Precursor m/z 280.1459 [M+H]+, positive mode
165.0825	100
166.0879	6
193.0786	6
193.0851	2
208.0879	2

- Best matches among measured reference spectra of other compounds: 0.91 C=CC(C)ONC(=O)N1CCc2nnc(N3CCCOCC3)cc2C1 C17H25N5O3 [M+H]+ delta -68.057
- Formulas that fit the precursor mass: C14H18FN3O2 (+1.1 ppm), C7H18FN9S (-1.3 ppm), C9H19ClFN7 (+4.2 ppm), C14H21N3OS (-6.8 ppm); 14 CHNOPSFCl formulas within 10 ppm
- What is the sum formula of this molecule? C14H18FN3O2
- Can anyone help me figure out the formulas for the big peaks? 193.0786 C10H10FN2O+, 165.0825 C9H10FN2+
- Neutral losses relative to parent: C4H9NO (morpholine) to 193.0786
- RDBE: 7
- Suggested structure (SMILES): O=C(C1CCCN1c1cccc(F)n1)N1CCOCC1
- Which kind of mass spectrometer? Bruker timsTOF Pro 2
- Energy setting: 20 eV
- CCS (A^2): 237.7
